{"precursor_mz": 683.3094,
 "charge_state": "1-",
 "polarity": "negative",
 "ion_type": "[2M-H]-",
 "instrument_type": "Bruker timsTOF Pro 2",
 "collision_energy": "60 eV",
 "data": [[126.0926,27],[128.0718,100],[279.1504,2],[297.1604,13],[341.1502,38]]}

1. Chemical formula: C19H22N2O4
2. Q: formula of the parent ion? C38H43N4O8-
3. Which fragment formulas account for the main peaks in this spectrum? 341.1502 C19H21N2O4-; 297.1604 C18H21N2O2-; 128.0718 C6H10NO2-; 126.0926 C7H12NO-
4. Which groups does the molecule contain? carboxylic acid, amide, benzene ring, piperidine
5. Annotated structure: O=C(O)C1CCCN(C(=O)CCCc2ncc(-c3ccccc3)o2)C1
